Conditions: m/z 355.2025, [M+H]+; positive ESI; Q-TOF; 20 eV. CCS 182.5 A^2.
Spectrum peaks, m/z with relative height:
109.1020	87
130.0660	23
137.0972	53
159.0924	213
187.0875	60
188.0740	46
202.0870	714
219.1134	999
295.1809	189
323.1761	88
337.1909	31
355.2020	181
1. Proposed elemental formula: C21H26N2O3
2. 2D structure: COC(=O)C(Cc1c[nH]c2ccccc12)NC(=O)CC1CC2CCC1C2
